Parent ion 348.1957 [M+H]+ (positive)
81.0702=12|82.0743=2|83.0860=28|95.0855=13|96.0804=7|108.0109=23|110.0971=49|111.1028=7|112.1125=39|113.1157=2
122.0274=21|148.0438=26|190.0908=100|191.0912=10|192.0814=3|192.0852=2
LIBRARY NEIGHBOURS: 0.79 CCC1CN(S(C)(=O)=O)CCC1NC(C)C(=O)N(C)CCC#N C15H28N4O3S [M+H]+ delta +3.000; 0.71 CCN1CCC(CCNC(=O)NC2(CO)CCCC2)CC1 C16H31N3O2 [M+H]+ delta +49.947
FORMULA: C15H29N3O4S
PRECURSOR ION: C15H30N3O4S+
GROUPS: alcohol, sulfonamide, urea, piperidine
SMILES: C1(CC)CN(S(C)(=O)=O)CCC1NC(=O)NC1CCC(O)CC1
INSTRUMENT: Bruker timsTOF Pro 2
COLLISION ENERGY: 40 eV
CCS: 181.1
